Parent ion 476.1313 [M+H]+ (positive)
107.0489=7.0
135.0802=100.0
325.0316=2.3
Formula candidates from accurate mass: C22H22F5NO3S (-0.1 ppm), C22H25N3O5S2 (+1.0 ppm), C14H21N9O8S (+1.4 ppm), C14H21F4N7O5S (-4.4 ppm); 168 CHNOPSFCl formulas within 5 ppm
What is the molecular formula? C22H25N3O5S2
Can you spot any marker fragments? 107.0489 = hydroxybenzyl
Structure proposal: CCOc1ccc(CNC(=O)C2CCN(S(=O)(=O)c3ccc4[nH]c(=O)sc4c3)CC2)cc1
Can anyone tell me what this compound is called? N-[(4-ETHOXYPHENYL)METHYL]-1-[(2-OXO-2,3-DIHYDRO-1,3-BENZOTHIAZOL-6-YL)SULFONYL]PIPERIDINE-4-CARBOXAMIDE
Which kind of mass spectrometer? Orbitrap ID-X
CE: 20% (normalized)
